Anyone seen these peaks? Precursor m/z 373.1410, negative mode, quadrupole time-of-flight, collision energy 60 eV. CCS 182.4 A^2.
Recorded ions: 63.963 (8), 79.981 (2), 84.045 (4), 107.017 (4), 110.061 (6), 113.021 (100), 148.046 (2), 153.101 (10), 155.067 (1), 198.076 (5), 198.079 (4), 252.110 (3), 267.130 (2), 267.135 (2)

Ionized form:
[M-H]-
Which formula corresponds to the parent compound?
C17H24F2N2O3S
Propose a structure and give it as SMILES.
CCCS(=O)(=O)N1CCCC(C(=O)NC(C)c2ccc(F)c(F)c2)C1
